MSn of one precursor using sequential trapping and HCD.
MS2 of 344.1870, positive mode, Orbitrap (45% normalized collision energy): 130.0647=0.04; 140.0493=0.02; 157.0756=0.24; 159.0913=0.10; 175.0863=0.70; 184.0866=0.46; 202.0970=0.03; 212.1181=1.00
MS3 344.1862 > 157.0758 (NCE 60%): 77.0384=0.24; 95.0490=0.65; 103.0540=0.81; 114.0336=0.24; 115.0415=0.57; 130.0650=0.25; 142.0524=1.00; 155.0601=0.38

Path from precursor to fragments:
C21H22N5+ -(C11H13N3)-> C10H9N2+
1. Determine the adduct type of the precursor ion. [M+H]+
2. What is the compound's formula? C21H21N5
3. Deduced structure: c12nc(N3CC(n4c(C)nc5ccccc54)C3)c(C#N)cc1CCCC2
